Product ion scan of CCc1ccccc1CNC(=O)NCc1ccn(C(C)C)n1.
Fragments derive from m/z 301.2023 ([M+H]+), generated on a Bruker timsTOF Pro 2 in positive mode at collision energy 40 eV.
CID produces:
81.045 100; 123.092 81; 119.086 31; 91.055 9; 117.070 7
